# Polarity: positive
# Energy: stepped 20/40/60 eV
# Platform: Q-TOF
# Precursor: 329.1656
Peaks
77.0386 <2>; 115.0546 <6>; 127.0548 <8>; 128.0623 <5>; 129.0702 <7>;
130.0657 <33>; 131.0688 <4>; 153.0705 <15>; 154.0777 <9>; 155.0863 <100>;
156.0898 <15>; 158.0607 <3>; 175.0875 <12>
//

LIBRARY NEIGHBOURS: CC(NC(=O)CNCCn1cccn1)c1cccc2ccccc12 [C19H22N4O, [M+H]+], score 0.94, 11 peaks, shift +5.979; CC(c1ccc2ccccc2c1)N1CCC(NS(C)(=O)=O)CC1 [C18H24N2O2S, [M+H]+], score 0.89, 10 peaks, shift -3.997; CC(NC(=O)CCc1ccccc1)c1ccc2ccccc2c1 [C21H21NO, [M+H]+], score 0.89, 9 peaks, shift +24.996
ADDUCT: [M+H]+
CANDIDATE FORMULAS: C14H22ClFN6 (+1.4 ppm), C11H23ClF2N6O (-2.0 ppm), C22H20N2O (+2.3 ppm), C14H30ClO4P (+4.0 ppm), C9H22F2N8OS (-6.7 ppm); 42 CHNOPSFCl formulas within 10 ppm
FORMULA: C22H20N2O
FRAGMENTS: 175.0875 C10H11N2O+, 155.0863 C12H11+, 154.0777 C12H10+, 153.0705 C12H9+, 130.0657 C9H8N+, 129.0702 C10H9+, 127.0548 C10H7+, 115.0546 C9H7+
GROUPS: amide, benzene ring, indole
SMILES: CC(NC(=O)Cc1c[nH]c2ccccc12)c1ccc2ccccc2c1
